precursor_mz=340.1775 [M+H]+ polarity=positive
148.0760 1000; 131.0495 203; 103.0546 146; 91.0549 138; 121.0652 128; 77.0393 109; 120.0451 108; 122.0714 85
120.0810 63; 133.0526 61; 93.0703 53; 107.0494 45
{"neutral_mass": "339.1695", "formula": "C18H21N5O2", "diagnostic_ions": "91.0549 = benzyl/tropylium; 77.0393 = phenyl", "smiles": "O=C(C1NCCOc2ccccc21)N1CCN(c2ncccn2)CC1", "instrument": "Bruker timsTOF Pro 2", "collision_energy": "60 eV", "ccs": "183.1"}
